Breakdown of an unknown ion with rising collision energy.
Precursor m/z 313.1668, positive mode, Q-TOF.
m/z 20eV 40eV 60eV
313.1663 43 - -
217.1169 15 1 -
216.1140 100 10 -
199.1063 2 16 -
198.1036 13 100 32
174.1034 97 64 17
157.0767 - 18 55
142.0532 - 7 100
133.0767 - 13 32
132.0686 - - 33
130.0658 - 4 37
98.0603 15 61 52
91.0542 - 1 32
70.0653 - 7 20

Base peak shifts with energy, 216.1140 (C12H14N3O+) first, then 142.0532 (C9H6N2+) at the top of the ramp.
In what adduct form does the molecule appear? [M+H]+. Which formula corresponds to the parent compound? C17H20N4O2. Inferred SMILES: Cc1ccc(-n2ccc(NC(=O)CC3CCCC(=O)N3)n2)cc1. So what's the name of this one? N-[1-(4-methylphenyl)-1H-pyrazol-3-yl]-2-(6-oxopiperidin-2-yl)acetamide.
